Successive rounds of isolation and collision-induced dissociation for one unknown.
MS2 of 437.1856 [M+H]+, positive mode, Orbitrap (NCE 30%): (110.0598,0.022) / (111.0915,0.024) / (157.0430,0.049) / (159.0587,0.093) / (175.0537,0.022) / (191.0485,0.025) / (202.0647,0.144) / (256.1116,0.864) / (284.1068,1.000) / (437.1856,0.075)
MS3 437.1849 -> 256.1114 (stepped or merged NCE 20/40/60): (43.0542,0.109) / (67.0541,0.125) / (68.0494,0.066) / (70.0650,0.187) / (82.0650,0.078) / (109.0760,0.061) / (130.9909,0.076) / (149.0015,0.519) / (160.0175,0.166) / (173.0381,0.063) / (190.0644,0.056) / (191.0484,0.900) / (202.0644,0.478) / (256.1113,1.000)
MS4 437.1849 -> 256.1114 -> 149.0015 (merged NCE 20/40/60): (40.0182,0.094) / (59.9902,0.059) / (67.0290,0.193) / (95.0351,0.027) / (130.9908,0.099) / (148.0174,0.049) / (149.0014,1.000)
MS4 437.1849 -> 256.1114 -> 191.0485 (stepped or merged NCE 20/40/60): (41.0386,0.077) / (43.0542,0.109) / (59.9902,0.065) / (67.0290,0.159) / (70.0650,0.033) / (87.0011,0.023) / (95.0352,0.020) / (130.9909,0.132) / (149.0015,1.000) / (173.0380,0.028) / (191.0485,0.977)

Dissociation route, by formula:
C20H29N4O5S+ -(C9H11NO3)-> C11H18N3O2S+
Which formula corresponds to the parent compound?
C20H28N4O5S
Inferred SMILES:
COc1cc(NC(=O)C2CCN(S(=O)(=O)c3cn(C(C)C)cn3)CC2)cc(OC)c1
Identity:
N-(3,5-DIMETHOXYPHENYL)-1-{[1-(PROPAN-2-YL)-1H-IMIDAZOL-4-YL]SULFONYL}PIPERIDINE-4-CARBOXAMIDE
